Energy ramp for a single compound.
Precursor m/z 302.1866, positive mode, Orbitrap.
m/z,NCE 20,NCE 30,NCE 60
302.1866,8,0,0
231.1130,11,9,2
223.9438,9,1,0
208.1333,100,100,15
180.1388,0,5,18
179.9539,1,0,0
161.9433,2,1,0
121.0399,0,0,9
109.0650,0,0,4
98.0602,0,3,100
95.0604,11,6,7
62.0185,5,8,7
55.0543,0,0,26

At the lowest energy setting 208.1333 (C12H18NO2+) is the base peak; at the highest, 98.0602 (C5H8NO+) is.
Question: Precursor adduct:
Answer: [M+H]+
Question: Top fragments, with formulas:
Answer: 231.1130 C13H15N2O2+; 208.1333 C12H18NO2+; 180.1388 C11H18NO+; 98.0602 C5H8NO+; 95.0604 C5H7N2+; 55.0543 C4H7+
Question: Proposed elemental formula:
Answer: C17H23N3O2
Question: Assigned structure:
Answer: O=C(Nc1ccncc1)C1CCCCC1C(=O)N1CCCC1
